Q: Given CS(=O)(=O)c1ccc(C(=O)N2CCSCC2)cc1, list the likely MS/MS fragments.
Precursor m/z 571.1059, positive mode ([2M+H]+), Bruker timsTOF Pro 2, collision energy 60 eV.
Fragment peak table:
intense (>30%): m/z 183.012 [C8H7O3S+]
moderate (5-30%): m/z 93.034, 121.029, 286.056 [C12H16NO3S2+]
